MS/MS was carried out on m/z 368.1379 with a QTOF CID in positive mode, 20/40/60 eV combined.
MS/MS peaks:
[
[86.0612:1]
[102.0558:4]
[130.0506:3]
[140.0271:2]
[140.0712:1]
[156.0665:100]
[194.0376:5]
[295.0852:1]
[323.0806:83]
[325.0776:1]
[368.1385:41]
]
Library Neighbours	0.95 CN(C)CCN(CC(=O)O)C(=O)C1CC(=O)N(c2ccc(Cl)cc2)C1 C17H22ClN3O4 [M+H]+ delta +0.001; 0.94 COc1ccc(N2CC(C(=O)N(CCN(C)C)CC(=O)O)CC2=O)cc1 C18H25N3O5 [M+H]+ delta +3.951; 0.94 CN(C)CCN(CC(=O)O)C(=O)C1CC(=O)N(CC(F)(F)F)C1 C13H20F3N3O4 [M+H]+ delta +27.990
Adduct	[M+H]+
Formula	C17H22ClN3O4
Fragments	323.0806 C15H16ClN2O4+, 194.0376 C10H9ClNO+, 156.0665 C7H10NO3+, 130.0506 C5H8NO3+, 102.0558 C4H8NO2+
Neutral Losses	C2H7N (dimethylamine or ethylamine) to 323.0806
Smiles	N(CCN(C)C)(CC(=O)O)C(=O)C1CC(=O)N(c2ccccc2Cl)C1
